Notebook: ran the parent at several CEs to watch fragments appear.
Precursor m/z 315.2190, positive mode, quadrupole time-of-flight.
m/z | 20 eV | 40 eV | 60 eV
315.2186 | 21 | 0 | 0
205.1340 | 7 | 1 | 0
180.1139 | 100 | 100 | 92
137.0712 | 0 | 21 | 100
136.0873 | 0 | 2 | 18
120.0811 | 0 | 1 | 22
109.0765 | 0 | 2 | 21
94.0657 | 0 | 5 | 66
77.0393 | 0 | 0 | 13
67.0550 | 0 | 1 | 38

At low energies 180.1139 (C9H14N3O+) dominates the spectrum; 137.0712 (C7H9N2O+) does so at high energies.
1. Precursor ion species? [M+H]+
2. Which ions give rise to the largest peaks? 180.1139 C9H14N3O+, 137.0712 C7H9N2O+, 136.0873 C7H10N3+, 120.0811 C8H10N+, 109.0765 C6H9N2+, 94.0657 C6H8N+, 77.0393 C6H5+, 67.0550 C5H7+
3. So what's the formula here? C18H26N4O
4. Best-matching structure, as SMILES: CCN(CCNC(=O)N1CCC(C#N)CC1)c1ccccc1C
